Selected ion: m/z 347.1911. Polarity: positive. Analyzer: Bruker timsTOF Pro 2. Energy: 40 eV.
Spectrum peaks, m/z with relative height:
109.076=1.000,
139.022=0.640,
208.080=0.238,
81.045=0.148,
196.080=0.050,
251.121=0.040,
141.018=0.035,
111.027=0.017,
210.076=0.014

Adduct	[M+H]+
Formula	C18H26N4OS
Groups	amide, tertiary amine, thiophene, imidazole
Smiles	CCc1ccsc1C(=O)N1CCCN(Cc2nccn2CC)CC1
